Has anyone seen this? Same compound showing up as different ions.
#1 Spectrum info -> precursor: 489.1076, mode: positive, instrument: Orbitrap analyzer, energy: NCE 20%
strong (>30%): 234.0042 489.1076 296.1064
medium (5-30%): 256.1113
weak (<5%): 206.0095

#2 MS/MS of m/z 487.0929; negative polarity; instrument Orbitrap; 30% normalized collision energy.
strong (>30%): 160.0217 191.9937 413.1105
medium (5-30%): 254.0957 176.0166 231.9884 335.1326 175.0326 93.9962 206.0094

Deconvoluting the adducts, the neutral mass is 488.1003 from 489.1076 as [M+H]+; 488.1002 from 487.0929 as [M-H]-.
Empirical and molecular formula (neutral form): C22H24N4O3S3. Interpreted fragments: from the [M-H]- precursor, 254.0957 C11H16N3O2S-; 93.9962 CH4NO2S-. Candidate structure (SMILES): S(C)(=O)(=O)N1CCN(c2ccccc2NC(=O)CSc2nc(-c3ccccc3)cs2)CC1.
